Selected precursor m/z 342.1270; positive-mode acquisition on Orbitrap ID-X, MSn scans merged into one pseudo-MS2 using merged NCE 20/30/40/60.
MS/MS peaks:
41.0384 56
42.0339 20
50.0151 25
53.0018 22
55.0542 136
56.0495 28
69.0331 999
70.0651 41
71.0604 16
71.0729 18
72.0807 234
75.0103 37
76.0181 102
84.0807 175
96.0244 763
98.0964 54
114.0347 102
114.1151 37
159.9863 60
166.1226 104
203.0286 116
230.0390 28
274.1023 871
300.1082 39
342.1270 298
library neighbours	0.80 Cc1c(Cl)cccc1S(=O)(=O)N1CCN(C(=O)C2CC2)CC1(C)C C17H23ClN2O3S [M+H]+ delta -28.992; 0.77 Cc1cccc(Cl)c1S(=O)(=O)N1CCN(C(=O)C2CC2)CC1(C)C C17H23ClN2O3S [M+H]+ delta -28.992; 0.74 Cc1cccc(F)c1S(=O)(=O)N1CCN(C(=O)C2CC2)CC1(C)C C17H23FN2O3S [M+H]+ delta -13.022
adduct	[M+H]+
neutral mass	341.1209
formula	C15H20FN3O3S
fragments	274.1023 C11H17FN3O2S+; 96.0244 C5H3FN+; 84.0807 C5H10N+; 72.0807 C4H10N+; 69.0331 C4H5O+
smiles	CC1(C)CN(C(=O)C2CC2)CCN1S(=O)(=O)c1cncc(F)c1
